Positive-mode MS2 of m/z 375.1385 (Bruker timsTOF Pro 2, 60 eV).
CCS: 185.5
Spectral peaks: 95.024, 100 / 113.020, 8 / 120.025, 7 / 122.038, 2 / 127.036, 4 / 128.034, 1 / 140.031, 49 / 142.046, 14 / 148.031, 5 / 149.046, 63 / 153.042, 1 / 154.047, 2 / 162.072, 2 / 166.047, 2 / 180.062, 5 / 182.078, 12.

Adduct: [M+H]+
Neutral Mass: 374.1303
Fragments: 182.078 C10H10F2N+; 149.046 C6H5N4O+; 142.046 C7H6F2N+; 140.031 C7H4F2N+; 113.020 C6H3F2+
Formula: C17H16F2N6O2
Groups: amide, aniline nitrogen, benzene ring, pyrrolidine, pyrazole, aryl fluoride
Smiles: O=C(Cn1ncn2nccc2c1=O)NC1CCN(c2ccc(F)cc2F)C1
